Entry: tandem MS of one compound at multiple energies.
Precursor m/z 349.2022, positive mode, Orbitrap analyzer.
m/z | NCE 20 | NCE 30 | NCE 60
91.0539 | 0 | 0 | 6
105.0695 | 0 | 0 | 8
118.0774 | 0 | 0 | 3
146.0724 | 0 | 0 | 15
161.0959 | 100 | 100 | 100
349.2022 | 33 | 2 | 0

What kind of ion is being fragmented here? [M+H]+. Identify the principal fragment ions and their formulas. 161.0959 C11H13O+. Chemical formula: C21H24N4O. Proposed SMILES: Cc1ccc(-c2nc(N)n(C(=O)c3ccc(C(C)(C)C)cc3)n2)cc1C.
